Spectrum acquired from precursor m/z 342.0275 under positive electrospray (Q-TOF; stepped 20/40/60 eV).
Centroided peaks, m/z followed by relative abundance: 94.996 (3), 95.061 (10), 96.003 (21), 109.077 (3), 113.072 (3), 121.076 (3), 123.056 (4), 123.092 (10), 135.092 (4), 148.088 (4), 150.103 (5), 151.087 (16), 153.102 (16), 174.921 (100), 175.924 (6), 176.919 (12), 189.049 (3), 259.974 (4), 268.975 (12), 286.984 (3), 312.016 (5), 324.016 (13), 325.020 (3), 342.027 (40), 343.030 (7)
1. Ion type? [M+H]+
2. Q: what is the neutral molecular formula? C13H16BrN3OS
3. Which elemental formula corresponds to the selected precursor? C13H17BrN3OS+
4. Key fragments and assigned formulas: 324.016 C13H15BrN3S+, 174.921 C5H4BrS+, 153.102 C8H13N2O+, 151.087 C8H11N2O+, 96.003 C5H4S+
5. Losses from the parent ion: H2O (water) to 324.016
6. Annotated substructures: secondary amine; thiophene; imidazole; aryl bromide
7. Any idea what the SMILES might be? n1ccn(C)c1C1OCCC1NCc1csc(Br)c1
8. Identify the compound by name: (2S,3S)-N-[(5-bromothiophen-3-yl)methyl]-2-(1-methyl-1H-imidazol-2-yl)oxolan-3-amine
